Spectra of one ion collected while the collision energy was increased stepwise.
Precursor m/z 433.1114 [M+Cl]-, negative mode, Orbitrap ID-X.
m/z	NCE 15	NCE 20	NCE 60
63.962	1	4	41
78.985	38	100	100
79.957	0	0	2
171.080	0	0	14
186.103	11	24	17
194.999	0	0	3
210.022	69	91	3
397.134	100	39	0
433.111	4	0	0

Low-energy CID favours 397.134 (C20H21N4O3S-), whereas high-energy CID favours 78.985 (CH3O2S-).
{"fragments": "397.134 C20H21N4O3S-, 210.022 C9H8NO3S-, 186.103 C11H12N3-, 78.985 CH3O2S-, 63.962 O2S-", "formula": "C20H22N4O3S", "smiles": "Cc1nn(C)c(NC(=O)Nc2ccc(CS(C)(=O)=O)cc2)c1-c1ccccc1"}
